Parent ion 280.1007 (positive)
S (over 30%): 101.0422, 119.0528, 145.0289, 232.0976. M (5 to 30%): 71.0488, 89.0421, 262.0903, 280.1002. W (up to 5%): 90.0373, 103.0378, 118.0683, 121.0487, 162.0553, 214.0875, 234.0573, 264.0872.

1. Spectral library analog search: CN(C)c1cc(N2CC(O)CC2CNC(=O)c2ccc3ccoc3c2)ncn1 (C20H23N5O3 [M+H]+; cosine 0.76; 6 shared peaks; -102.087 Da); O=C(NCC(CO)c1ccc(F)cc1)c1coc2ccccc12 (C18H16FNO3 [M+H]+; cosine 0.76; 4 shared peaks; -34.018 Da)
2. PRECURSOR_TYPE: [M+H]+
3. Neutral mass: 279.0929
4. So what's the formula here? C14H17NO3S
5. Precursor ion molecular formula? C14H18NO3S+
6. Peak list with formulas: 262.0903 C14H16NO2S+, 232.0976 C13H14NO3+, 145.0289 C9H5O2+, 119.0528 C5H11OS+, 101.0422 C5H9S+
7. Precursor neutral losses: H2O (water) to 262.0903; CH4S (methanethiol) to 232.0976
8. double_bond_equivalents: 7
9. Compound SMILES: CSCC(CCO)NC(=O)c1coc2ccccc12
10. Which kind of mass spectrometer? Bruker timsTOF Pro 2
11. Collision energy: 20 eV
12. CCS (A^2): 161.5
